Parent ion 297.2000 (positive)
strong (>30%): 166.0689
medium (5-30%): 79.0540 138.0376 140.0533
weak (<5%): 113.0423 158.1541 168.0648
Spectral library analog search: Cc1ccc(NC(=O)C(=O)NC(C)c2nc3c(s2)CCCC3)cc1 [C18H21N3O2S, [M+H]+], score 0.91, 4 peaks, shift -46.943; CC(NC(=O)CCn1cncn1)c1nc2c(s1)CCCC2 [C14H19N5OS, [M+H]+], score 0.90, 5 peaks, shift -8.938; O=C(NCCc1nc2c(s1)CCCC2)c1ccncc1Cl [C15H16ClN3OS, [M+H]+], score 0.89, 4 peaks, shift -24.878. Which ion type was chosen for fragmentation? [M+H]+. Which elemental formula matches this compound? C16H28N2OS. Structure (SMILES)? OCC(CCC(C)C)NC(C)c1nc2c(s1)CCCC2. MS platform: Bruker timsTOF Pro 2. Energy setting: 40 eV. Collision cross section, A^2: 175.6.
